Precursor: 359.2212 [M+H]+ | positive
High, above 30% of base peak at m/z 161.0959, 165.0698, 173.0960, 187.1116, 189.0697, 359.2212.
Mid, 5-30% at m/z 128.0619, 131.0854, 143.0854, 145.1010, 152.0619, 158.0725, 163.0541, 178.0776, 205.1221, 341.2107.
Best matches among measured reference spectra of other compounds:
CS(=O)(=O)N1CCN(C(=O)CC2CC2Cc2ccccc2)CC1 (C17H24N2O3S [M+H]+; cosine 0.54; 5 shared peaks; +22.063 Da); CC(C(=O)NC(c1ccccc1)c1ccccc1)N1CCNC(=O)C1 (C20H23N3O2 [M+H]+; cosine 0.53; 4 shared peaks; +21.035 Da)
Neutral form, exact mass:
358.2144
Formula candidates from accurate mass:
C12H28F2N6O4 (-0.2 ppm), C20H32F2OS (-0.8 ppm), C10H31ClN10S (-0.9 ppm), C22H30O4 (-1.4 ppm), C23H31FS (+2.4 ppm); 18 CHNOPSFCl formulas within 5 ppm
Which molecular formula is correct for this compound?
C22H30O4
So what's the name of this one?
Canrenoic acid
Elucidated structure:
CC12CCC(=O)C=C1C=CC1C2CCC2(C)C1CCC2(O)CCC(=O)O
Which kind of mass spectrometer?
Orbitrap ID-X, MSn scans merged into one pseudo-MS2
Energy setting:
merged NCE 20/30/40/60
